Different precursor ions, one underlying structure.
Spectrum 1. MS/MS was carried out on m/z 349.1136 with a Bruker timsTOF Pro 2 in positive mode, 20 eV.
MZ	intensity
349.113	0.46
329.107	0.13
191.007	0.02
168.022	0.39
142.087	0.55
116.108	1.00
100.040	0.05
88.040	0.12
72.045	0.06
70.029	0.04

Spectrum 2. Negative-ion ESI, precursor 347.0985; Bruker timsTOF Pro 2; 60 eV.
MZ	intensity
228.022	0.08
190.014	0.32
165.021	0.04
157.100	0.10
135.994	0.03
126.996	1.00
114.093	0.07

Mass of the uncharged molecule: 348.1063 from 349.1136 as [M+H]+; 348.1058 from 347.0985 as [M-H]-.
Which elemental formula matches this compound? C15H19ClF2N2O3. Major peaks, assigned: from the [M-H]- precursor, 165.021 C8H6ClN2-, 157.100 C7H13N2O2-, 126.996 C6H4ClO-, 114.093 C6H12NO-. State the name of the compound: N-{[5-chloro-2-(difluoromethoxy)phenyl]methyl}-3-ethylmorpholine-4-carboxamide. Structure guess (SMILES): CCC1COCCN1C(=O)NCc1cc(Cl)ccc1OC(F)F.
